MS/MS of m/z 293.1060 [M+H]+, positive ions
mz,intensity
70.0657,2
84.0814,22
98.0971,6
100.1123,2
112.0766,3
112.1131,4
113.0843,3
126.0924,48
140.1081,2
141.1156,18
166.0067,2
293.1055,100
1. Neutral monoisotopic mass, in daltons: 292.0979
2. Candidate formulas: C10H20ClF3N2S (-0.2 ppm), C15H17ClN2O2 (+3.0 ppm), C13H13F5N2 (-4.0 ppm), C10H14F6N2O (-7.9 ppm); 41 CHNOPSFCl formulas within 10 ppm
3. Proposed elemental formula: C15H17ClN2O2
4. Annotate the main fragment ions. 141.1156 C8H15NO+; 126.0924 C7H12NO+; 113.0843 C6H11NO+; 112.1131 C7H14N+; 112.0766 C6H10NO+; 98.0971 C6H12N+; 84.0814 C5H10N+
5. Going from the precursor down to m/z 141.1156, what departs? C7H3ClNO
6. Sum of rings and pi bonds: 8
7. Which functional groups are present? amide; nitrile; benzene ring; piperidine; aryl chloride
8. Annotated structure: C1CC(C)CN(C(=O)COc2ccc(C#N)c(Cl)c2)C1
9. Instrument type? Bruker timsTOF Pro 2
10. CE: 20/40/60 eV combined
